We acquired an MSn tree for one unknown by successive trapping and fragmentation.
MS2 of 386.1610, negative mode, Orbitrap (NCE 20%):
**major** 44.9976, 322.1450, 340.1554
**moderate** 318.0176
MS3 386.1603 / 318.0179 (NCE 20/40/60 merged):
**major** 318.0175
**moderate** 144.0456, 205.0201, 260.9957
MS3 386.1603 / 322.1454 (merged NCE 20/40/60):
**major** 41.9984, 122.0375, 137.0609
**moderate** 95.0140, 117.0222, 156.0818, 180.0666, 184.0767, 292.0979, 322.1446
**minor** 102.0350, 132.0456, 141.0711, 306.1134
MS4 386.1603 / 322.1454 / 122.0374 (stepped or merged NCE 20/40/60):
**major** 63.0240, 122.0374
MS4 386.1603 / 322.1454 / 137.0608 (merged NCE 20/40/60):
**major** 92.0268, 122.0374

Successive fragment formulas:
C21H24NO6-, minus CH4O3 gives C20H20NO3-, minus C13H14NO gives C7H6O2-
C21H24NO6-, minus CH4O3 gives C20H20NO3-, minus C12H11NO gives C8H9O2-
Adduct: [M+HCOO]-
Formula: C20H23NO4
Smiles: COc1cc(OC)cc(C(=O)NCC2(O)CCc3ccccc3C2)c1
